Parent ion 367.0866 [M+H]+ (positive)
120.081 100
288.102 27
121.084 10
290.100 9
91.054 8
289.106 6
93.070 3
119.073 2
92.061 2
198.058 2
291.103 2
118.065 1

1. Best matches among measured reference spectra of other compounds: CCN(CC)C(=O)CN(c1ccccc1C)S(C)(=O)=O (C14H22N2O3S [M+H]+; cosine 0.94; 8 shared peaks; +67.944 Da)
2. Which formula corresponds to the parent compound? C17H19ClN2O3S
3. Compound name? N-(4-chloro-2-methylphenyl)-2-[N-(4-methylphenyl)methanesulfonamido]acetamide
4. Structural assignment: Cc1ccc(N(CC(=O)Nc2ccc(Cl)cc2C)S(C)(=O)=O)cc1
5. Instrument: Bruker timsTOF Pro 2
6. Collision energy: stepped 20/40/60 eV
7. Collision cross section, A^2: 179.1
